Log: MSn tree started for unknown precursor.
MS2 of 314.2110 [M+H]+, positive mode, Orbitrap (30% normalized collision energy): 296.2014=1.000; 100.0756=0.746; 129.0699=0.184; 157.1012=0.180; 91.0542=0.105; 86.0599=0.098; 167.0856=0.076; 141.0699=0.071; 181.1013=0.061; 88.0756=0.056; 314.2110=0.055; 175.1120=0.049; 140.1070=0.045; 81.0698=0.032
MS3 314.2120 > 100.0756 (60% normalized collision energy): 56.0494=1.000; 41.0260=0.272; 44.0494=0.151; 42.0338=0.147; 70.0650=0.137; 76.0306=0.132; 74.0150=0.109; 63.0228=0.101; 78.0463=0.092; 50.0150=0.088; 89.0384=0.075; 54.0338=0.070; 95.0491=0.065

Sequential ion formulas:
C20H28NO2+ -(C15H18O)-> C5H10NO+
FORMULA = C20H27NO2
SMILES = OC(CC#CCN1CCOCC1)(c1ccccc1)C1CCCC1
NAME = 1-cyclopentyl-5-(morpholin-4-yl)-1-phenylpent-3-yn-1-ol
